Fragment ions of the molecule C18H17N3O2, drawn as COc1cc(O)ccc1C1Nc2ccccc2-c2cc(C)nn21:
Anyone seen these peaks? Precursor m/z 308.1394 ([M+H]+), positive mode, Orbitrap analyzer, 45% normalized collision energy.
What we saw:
abundant (above 30% of base peak): 91.054 [C7H7+], 173.095 [C10H11N3+]
less abundant (5-30%): 292.109 [C17H14N3O2+], 308.140 [C18H18N3O2+], 172.086 [C10H10N3+], 293.116 [C17H15N3O2+]
